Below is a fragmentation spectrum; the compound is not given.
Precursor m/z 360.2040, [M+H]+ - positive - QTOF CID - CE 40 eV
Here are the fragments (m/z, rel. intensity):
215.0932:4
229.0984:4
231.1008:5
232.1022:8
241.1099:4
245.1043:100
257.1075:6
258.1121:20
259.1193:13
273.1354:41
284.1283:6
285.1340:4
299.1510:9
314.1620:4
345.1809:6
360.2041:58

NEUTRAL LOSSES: CH3 (a methyl radical) to 345.1809
FORMULA: C18H25N5O3
SMILES: COc1ccc(Nc2cc(N3CCN(CCO)CC3)ncn2)c(OC)c1
